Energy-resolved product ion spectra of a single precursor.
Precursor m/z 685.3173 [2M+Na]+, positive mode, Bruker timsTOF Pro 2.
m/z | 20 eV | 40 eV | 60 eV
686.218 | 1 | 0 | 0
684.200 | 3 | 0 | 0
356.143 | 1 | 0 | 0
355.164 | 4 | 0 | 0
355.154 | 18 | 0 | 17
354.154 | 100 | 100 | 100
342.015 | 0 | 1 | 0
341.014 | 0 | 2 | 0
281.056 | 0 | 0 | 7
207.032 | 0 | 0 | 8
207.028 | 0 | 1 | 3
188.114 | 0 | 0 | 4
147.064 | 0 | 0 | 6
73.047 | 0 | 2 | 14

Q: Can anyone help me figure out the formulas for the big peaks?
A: 354.154 C16H21N5NaO3+
Q: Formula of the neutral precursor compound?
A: C16H21N5O3
Q: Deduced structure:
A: Cc1cnn(C2CCCN(C(=O)Cn3ccc(=O)n(C)c3=O)C2)c1
